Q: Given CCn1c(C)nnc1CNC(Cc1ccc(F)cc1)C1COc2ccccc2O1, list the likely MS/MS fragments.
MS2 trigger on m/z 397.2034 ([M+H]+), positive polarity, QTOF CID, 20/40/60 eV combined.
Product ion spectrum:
{"mz_array": [397.2042, 286.1249, 152.0880, 137.0643, 135.0468, 124.0881, 112.0878, 109.0458, 84.0565], "intensity_array": [100, 5, 28, 4, 4, 4, 83, 5, 20], "label": ["C22H26FN4O2+", "C17H17FNO2+", "C9H11FN+", "C8H8FN+", "C8H7O2+", "", "C5H10N3+", "C7H6F+", "C3H6N3+"]}
